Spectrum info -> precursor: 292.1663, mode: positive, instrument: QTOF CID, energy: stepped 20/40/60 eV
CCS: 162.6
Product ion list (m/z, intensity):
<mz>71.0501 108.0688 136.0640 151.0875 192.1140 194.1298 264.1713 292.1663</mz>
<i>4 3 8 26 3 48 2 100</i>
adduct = [M+H]+
formula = C15H21N3O3
smiles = COc1ccc(N2CCN(C(=O)C3CCCO3)CC2)nc1
